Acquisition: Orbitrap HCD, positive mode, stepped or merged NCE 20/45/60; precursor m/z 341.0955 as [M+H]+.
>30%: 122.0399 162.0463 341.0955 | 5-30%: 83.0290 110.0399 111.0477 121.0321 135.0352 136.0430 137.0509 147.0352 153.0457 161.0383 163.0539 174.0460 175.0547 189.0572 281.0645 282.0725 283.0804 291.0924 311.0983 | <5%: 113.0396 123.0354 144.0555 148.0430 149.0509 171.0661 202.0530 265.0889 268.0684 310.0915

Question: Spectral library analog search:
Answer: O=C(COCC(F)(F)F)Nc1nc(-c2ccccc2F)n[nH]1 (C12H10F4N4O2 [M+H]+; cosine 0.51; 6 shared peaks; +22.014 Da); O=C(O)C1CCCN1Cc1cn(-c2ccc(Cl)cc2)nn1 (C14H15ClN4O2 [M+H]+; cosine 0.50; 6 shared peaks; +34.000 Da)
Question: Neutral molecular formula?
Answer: C16H10F2N6O
Question: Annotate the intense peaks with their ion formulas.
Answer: 110.0399 C6H5FN+
Question: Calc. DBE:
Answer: 14
Question: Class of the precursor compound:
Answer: Aniline and substituted anilines
Question: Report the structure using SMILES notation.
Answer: Fc1ccccc1Nc1nc2nonc2nc1Nc1ccccc1F
